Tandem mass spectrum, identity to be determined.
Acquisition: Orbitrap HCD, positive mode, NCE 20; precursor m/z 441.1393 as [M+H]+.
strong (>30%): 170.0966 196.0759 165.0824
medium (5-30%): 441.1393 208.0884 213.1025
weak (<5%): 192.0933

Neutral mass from [M+H]+: 441.1393 - 1.0073 = 440.1320 Da.
Elemental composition C22H21FN4O3S (+0.4 ppm, RDBE 14), picked from 139 formulas within 5 ppm.
Fragment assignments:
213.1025 C13H13N2O+, loss of C9H9FN2O2S
208.0884 C10H11FN3O+, loss of C12H11NO2S
196.0759 C13H10NO+, loss of C9H12FN3O2S
192.0933 C10H11FN3+, loss of C12H11NO3S
170.0966 C12H12N+, loss of C10H10FN3O3S
165.0824 C9H10FN2+, loss of C13H12N2O3S
Structural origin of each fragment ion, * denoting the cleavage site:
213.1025 *NC(=O)N(c1ccccc1)c1ccccc1
196.0759 *C(=O)N(c1ccccc1)c1ccccc1
170.0966 *N(c1ccccc1)c1ccccc1
Pretty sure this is O=S1(=O)N(C)c2ccc(F)cc2N1CCNC(=O)N(c1ccccc1)c1ccccc1 - formula checks out as C22H21FN4O3S.
